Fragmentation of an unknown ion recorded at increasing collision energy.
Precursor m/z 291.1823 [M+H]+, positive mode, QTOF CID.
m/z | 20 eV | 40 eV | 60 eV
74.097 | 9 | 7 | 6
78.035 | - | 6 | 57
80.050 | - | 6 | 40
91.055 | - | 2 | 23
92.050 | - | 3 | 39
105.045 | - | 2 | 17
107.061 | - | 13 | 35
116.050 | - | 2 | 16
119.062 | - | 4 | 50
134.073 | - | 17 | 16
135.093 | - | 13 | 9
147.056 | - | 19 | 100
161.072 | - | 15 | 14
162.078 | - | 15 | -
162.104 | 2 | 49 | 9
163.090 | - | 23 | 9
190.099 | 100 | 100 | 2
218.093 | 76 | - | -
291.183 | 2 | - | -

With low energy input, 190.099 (C10H12N3O+) is the prominent product ion; with high energy input, 147.056 (C8H7N2O+) is.
What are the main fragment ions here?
218.093 C11H12N3O2+, 190.099 C10H12N3O+, 162.104 C9H12N3+, 162.078 C9H10N2O+, 161.072 C9H9N2O+, 147.056 C8H7N2O+, 135.093 C8H11N2+, 134.073 C7H8N3+
Which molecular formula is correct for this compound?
C15H22N4O2
Output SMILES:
CCc1nn(CC(=O)N(CC)CC)c(=O)c(C#N)c1CC
